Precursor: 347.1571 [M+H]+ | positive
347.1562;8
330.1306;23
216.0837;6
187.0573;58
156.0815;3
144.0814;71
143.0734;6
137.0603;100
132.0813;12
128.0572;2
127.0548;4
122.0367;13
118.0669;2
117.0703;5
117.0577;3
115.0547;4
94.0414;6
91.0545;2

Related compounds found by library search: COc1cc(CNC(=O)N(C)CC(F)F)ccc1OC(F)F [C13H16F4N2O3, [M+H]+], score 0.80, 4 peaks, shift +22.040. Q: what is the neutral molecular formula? C19H20F2N2O2. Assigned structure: COc1cc(CNCCc2c[nH]c3ccccc23)ccc1OC(F)F. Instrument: Bruker timsTOF Pro 2. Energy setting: stepped 20/40/60 eV. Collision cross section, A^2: 178.1.
